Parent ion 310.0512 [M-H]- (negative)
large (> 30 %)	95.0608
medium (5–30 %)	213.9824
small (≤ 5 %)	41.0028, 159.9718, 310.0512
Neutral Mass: 311.0592
Formula: C14H15Cl2N3O
Fragments: 213.9824 C9H6Cl2NO-; 95.0608 C5H7N2-
Smiles: Cc1cc(C)n(CCC(=O)Nc2cc(Cl)cc(Cl)c2)n1
Instrument: Orbitrap ID-X
Collision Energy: NCE 45
